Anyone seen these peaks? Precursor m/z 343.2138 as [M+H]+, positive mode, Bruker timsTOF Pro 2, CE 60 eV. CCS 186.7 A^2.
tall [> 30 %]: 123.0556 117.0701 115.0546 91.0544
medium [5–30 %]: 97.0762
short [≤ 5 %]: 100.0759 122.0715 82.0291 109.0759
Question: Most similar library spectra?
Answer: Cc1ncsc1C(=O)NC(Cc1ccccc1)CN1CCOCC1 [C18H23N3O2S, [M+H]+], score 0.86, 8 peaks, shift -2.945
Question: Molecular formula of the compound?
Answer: C19H26N4O2
Question: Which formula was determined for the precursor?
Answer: C19H27N4O2+
Question: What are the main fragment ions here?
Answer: 123.0556 C6H7N2O+; 117.0701 C9H9+; 115.0546 C9H7+; 97.0762 C5H9N2+; 91.0544 C7H7+
Question: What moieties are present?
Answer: amide, tertiary amine, benzene ring, morpholine, pyrazole
Question: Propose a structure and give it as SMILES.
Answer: Cc1cc(C(=O)NC(Cc2ccccc2)CN2CCOCC2)n(C)n1
